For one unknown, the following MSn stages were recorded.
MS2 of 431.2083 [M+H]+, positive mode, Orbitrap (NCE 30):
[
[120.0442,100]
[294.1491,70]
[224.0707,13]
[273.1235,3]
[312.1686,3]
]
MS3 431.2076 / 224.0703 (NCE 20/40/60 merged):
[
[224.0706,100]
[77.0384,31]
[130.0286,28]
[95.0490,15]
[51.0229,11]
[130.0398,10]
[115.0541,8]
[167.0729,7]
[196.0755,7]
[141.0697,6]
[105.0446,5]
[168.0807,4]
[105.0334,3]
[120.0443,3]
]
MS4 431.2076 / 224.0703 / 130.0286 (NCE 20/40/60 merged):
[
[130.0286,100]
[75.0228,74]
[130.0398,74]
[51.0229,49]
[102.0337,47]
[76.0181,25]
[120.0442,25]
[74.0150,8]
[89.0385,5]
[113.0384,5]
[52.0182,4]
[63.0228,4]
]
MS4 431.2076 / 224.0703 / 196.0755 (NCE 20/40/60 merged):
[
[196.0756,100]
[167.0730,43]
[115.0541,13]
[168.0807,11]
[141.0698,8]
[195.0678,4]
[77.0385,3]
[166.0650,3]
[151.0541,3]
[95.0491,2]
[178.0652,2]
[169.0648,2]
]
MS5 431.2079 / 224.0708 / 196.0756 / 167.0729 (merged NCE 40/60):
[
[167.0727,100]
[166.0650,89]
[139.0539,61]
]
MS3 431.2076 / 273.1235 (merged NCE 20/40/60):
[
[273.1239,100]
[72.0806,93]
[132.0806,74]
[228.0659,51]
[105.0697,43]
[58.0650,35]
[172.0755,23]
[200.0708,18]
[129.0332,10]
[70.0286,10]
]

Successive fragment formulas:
C25H27N4O3+, minus C11H17N3O gives C14H10NO2+, minus C6H6O gives C8H4NO+
C25H27N4O3+, minus C11H17N3O gives C14H10NO2+, minus CO gives C13H10NO+, minus CHO gives C12H9N+
{"formula": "C25H26N4O3", "smiles": "c1cc(C2Nc3ccccc3C(=O)N2NC(=O)c2ccncc2)ccc1OCCCCC", "name": "N-(4-oxo-2-[4-(pentyloxy)phenyl]-1,4-dihydro-3(2H)-quinazolinyl)isonicotinamide"}
